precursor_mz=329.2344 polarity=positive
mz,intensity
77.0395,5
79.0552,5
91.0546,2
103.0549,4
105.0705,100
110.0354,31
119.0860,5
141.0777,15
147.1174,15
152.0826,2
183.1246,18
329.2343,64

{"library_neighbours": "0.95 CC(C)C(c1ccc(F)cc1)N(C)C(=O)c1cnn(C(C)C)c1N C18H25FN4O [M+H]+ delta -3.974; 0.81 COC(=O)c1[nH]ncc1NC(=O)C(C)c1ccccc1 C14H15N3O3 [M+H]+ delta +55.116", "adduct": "[M+H]+", "candidate_formulas": "C16H29FN4O2 (-1.0 ppm), C19H28N4O (+2.5 ppm), C18H33ClN2O (-3.1 ppm), C9H26F2N10O (+3.7 ppm); 13 CHNOPSFCl formulas within 10 ppm", "formula": "C19H28N4O", "precursor_ion": "C19H29N4O+", "fragments": "183.1246 C8H15N4O+; 147.1174 C11H15+; 141.0777 C5H9N4O+; 110.0354 C4H4N3O+; 105.0705 C8H9+", "groups": "amide, benzene ring, pyrazole", "smiles": "Cc1ccccc1C(C(C)C)N(C)C(=O)c1cnn(C(C)C)c1N", "instrument": "Bruker timsTOF Pro 2", "collision_energy": "20/40/60 eV combined", "ccs": "186.5"}
